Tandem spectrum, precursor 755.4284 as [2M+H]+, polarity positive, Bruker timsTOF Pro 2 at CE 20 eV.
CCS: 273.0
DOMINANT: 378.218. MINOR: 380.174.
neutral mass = 377.2103
formula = C23H27N3O2
